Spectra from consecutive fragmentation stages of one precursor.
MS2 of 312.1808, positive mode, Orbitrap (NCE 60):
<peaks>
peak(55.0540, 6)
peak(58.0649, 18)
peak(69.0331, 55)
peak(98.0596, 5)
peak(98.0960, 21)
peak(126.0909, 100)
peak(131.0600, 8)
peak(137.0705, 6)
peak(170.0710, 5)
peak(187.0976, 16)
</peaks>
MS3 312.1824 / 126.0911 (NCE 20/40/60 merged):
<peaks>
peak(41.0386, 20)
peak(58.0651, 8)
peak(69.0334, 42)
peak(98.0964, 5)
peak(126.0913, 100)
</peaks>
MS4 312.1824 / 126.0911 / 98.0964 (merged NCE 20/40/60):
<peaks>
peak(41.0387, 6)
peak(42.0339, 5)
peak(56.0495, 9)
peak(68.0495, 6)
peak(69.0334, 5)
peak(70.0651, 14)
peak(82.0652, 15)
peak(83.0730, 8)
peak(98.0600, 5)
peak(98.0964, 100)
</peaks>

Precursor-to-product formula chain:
C17H22N5O+, minus C10H10N4 gives C7H12NO+, minus CO gives C6H12N+
1. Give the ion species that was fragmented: [M+H]+
2. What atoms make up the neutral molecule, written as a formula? C17H21N5O
3. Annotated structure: Cc1nc(NC(C)CN2CCCC2=O)cc(-c2ccccn2)n1
